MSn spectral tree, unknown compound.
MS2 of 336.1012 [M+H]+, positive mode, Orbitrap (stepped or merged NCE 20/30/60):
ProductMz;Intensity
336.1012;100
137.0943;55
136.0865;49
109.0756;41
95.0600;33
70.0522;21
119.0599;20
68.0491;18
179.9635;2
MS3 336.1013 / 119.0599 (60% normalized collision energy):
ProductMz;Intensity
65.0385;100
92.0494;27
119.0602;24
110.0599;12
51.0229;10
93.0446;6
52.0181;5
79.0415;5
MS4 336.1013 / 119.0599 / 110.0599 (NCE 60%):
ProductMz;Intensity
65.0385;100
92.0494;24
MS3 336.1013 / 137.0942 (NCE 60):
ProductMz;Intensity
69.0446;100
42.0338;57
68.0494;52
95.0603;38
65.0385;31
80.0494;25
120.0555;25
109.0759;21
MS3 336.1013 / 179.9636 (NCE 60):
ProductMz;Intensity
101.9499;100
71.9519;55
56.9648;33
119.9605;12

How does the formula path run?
C15H18N3O4S+, minus C8H11NO4S gives C7H7N2+
C15H18N3O4S+, minus C8H7O4S gives C7H11N3+
Formula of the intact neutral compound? C15H17N3O4S
Any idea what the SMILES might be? Cn1cc(NS(=O)(=O)c2ccc(CC(=O)O)cc2)c(C2CC2)n1
